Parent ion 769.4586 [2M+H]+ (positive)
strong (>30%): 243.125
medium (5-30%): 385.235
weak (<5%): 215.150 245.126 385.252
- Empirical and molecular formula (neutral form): C20H28N6O2
- Proposed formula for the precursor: C40H57N12O4+
- Product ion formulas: 385.235 C20H29N6O2+, 243.125 C13H15N4O+
- SMILES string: Cc1cc(C)nc(-n2cc(C(=O)N3CCC(CC(N)=O)CC3)c(C(C)C)n2)n1
- Which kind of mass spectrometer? Bruker timsTOF Pro 2
- Which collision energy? 60 eV
